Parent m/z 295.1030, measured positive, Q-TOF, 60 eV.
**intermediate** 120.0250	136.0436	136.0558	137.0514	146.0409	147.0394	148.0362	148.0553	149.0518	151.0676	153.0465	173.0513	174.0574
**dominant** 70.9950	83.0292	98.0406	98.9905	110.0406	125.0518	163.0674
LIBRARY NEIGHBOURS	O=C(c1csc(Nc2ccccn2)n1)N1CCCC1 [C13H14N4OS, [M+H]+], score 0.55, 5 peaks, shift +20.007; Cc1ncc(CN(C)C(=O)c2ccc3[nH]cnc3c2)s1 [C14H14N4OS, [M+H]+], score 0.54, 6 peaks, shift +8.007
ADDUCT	[M+H]+
FORMULA	C13H15FN4OS
FRAGMENTS	163.0674 C9H8FN2+; 125.0518 C6H6FN2+; 110.0406 C6H5FN+
SMILES	Cc1nnsc1C(=O)Nc1ccc(F)cc1NC(C)C
NAME	N-{4-fluoro-2-[(propan-2-yl)amino]phenyl}-4-methyl-1,2,3-thiadiazole-5-carboxamide
